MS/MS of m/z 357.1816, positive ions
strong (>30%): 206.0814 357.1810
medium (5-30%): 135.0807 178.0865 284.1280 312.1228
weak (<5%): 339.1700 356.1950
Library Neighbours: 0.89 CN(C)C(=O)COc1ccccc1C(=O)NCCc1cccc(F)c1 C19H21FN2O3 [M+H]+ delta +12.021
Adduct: [M+H]+
Neutral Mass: 356.1736
Candidate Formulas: C20H24N2O4 (+2.0 ppm), C17H25F5O2 (-8.8 ppm), C10H28N8O2S2 (-9.4 ppm); 58 CHNOPSFCl formulas within 10 ppm
Formula: C20H24N2O4
Name: 2-[(dimethylcarbamoyl)methoxy]-N-[2-(2-methoxyphenyl)ethyl]benzamide
Smiles: COc1ccccc1CCNC(=O)c1ccccc1OCC(=O)N(C)C
Instrument: Bruker timsTOF Pro 2
Collision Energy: 20 eV
Ccs: 187.0
